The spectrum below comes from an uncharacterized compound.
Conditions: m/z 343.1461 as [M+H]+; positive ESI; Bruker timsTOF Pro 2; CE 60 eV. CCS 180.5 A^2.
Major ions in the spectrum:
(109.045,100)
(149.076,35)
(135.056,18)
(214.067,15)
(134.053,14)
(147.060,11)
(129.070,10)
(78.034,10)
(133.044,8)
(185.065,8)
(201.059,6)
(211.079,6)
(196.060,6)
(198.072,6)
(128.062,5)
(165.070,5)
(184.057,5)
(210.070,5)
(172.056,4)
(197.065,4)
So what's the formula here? C19H19FN2O3. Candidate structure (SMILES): c1cc(F)ccc1C(C1CC1)N(C)C(=O)c1ccnc(C(=O)OC)c1.
